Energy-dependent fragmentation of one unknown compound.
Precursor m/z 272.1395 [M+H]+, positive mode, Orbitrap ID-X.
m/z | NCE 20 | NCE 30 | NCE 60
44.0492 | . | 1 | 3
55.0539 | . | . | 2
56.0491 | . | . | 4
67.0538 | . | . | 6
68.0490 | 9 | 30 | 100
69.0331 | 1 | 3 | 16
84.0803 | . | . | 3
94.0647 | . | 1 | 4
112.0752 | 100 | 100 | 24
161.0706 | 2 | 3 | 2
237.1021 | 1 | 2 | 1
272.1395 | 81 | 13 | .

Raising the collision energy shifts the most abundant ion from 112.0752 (C6H10NO+) to 68.0490 (C4H6N+).
Major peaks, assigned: 112.0752 C6H10NO+, 69.0331 C4H5O+, 68.0490 C4H6N+. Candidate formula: C15H17N3O2. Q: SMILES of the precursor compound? O=C(CC1CCNC1)Nc1cccc(-c2cnco2)c1.
